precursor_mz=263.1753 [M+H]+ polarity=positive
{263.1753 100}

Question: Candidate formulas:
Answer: C15H22N2O2 (-0.4 ppm), C8H22N8S (-3.0 ppm), C12H23FN2O3 (-4.8 ppm); 4 CHNOPSFCl formulas within 5 ppm
Question: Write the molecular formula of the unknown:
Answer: C15H22N2O2
Question: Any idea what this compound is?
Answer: N-(cyclohexylmethyl)-2-hydroxy-N,6-dimethylpyridine-4-carboxamide
Question: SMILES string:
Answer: [nH]1c(C)cc(C(=O)N(C)CC2CCCCC2)cc1=O
Question: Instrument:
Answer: Orbitrap ID-X
Question: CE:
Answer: NCE 20%
